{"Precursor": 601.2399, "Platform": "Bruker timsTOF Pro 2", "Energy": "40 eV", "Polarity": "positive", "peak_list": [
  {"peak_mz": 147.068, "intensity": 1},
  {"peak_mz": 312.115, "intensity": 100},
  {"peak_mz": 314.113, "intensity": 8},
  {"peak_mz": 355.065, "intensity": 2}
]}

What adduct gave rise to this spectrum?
[2M+Na]+
exact_mass_neutral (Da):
289.1249
Which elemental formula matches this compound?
C15H19N3OS
